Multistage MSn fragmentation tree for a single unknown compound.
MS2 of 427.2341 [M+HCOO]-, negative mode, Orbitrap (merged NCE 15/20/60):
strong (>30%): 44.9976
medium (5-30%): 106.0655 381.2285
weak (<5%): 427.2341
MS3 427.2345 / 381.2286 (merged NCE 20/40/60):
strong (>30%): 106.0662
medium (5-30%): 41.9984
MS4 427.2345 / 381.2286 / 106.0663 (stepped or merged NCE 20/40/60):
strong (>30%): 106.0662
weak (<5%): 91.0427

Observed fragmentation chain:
C23H31N4O4-, minus CH2O2 gives C22H29N4O2-, minus C15H21N3O2 gives C7H8N-
Formula	C22H30N4O2
Smiles	COc1ccc(C(CNC(=O)Nc2cccc(C)c2)N2CCN(C)CC2)cc1
